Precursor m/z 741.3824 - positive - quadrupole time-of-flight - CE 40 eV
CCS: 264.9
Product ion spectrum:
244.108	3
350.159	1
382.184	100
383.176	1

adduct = [2M+Na]+
neutral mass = 359.1957
formula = C18H25N5O3
fragments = 382.184 C18H25N5NaO3+
smiles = COC1(c2nccn2C)CN(C(=O)c2nn(C)c3c2CC(C)OC3C)C1
